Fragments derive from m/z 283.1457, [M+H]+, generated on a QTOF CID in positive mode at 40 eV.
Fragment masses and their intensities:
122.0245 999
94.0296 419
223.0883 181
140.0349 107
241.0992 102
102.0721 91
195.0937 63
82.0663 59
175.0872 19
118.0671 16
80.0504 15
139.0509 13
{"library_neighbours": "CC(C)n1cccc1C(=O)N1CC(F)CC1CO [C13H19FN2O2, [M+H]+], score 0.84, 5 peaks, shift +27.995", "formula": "C14H19FN2O3", "neutral_losses": "C3H6 (propene) to 241.0992", "groups": "amide; alcohol; pyridine; pyrrolidine", "smiles": "CC(C)Oc1cc(C(=O)N2CC(F)CC2CO)ccn1"}
